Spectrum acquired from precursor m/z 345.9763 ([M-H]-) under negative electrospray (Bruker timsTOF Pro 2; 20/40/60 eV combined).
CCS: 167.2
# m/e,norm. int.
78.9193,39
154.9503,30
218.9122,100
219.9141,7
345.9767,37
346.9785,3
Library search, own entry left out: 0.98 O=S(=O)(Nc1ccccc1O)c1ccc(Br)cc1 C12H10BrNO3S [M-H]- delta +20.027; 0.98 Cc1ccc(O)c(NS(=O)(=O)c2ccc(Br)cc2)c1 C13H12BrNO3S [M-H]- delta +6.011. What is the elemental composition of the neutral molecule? C12H14BrNO4S. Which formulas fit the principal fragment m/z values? 218.9122 C6H4BrO2S-, 154.9503 C6H4Br-, 78.9193 Br-. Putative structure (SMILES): O=C(O)C1CCCCN1S(=O)(=O)c1ccc(Br)cc1.
